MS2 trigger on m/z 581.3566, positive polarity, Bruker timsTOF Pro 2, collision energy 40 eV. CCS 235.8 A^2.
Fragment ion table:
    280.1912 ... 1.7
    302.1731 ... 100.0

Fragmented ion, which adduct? [2M+Na]+
Deduce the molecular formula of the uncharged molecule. C16H25NO3
Annotate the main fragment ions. 302.1731 C16H25NNaO3+
